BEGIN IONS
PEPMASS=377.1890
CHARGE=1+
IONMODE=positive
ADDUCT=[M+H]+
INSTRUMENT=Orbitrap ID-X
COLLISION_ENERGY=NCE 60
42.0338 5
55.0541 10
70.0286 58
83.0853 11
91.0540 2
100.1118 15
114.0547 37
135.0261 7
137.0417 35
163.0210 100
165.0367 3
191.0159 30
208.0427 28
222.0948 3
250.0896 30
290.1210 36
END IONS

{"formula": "C20H28N2O3S", "smiles": "O=C(NC1CCCCC1)C1CCc2sc(C(=O)N3CCOCC3)cc2C1", "name": "N-CYCLOHEXYL-2-(MORPHOLINE-4-CARBONYL)-4,5,6,7-TETRAHYDRO-1-BENZOTHIOPHENE-5-CARBOXAMIDE"}
